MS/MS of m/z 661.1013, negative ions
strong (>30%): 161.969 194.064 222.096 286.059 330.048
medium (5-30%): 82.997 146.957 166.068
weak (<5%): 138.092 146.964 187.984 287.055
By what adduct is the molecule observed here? [2M-H]-. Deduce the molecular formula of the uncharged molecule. C13H17NO5S2. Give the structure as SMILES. O=C(O)c1cc(S(=O)(=O)N2CCC(C3(O)CC3)CC2)cs1. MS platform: Bruker timsTOF Pro 2. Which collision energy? stepped 20/40/60 eV. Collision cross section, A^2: 239.1.
